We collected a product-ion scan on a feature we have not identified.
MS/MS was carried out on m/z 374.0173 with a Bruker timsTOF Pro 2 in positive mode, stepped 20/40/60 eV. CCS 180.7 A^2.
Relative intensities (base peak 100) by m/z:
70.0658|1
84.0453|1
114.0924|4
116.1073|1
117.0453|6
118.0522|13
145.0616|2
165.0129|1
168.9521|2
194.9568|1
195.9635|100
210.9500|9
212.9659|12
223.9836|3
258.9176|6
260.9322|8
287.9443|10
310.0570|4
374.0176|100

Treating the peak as [M+H]+ leaves a neutral of 374.0173 - 1.0073 = 373.0100 Da.
The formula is C13H16BrN3O3S (+1.2 ppm, RDBE 7).
Assign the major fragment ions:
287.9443 C8H7BrN3O2S+, loss of C5H10O
260.9322 C7H6BrN2O2S+, loss of C6H11NO
258.9176 C7H4BrN2O2S+, loss of C6H13NO
195.9635 C7H5BrN2+, loss of C6H12NO3S
118.0522 C7H6N2+, loss of C6H11BrNO3S
117.0453 C7H5N2+, loss of C6H12BrNO3S
114.0924 C6H12NO+, loss of C7H5BrN2O2S
Formula C13H16BrN3O3S - structure CCOC1(C)CN(S(=O)(=O)c2c[nH]c3ncc(Br)cc23)C1.
